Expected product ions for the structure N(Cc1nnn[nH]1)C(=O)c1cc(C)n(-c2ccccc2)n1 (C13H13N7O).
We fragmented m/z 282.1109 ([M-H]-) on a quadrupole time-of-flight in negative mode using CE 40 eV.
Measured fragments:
92.0513: I = 724 | 116.0510: I = 99 | 157.0773: I = 999 = C10H9N2-
CCS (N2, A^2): 180.3
